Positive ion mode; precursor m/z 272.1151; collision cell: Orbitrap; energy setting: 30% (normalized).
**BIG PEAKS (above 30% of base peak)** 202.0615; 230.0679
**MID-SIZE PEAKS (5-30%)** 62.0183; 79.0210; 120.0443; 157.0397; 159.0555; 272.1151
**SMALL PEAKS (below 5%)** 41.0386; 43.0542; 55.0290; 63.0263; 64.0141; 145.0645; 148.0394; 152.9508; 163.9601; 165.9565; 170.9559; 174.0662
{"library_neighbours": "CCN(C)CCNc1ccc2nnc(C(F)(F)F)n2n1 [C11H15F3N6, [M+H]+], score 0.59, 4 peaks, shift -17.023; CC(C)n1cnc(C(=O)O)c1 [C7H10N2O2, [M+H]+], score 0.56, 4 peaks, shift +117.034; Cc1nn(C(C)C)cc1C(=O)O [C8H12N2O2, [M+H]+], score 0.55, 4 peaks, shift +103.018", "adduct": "[M+H]+", "formula": "C13H13N5O2", "fragments": "230.0679 C10H8N5O2+", "smiles": "CCCOc1ccccc1-c1nc2[nH][nH]nc-2c(=O)n1", "name": "Zaprinast"}
